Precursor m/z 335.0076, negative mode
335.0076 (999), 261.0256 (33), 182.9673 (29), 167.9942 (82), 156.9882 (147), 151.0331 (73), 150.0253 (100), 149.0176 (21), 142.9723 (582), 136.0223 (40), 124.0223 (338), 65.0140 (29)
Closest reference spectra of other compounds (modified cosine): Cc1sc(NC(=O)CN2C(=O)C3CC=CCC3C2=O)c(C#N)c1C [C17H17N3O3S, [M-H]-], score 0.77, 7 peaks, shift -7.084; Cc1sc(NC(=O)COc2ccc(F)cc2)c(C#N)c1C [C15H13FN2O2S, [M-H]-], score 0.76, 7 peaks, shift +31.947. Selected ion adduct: [M-H]-. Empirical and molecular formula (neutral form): C15H13ClN2OS2. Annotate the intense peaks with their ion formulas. 167.9942 C7H6NS2-; 156.9882 C7H6ClS-; 151.0331 C7H7N2S-; 150.0253 C7H6N2S-; 142.9723 C6H4ClS-; 136.0223 C7H6NS-; 124.0223 C6H6NS-. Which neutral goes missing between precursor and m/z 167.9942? C8H6ClNO. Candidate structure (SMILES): Cc1sc(NC(=O)CSc2ccc(Cl)cc2)c(C#N)c1C. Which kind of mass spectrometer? Orbitrap ID-X. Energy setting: stepped or merged NCE 20/45/60.
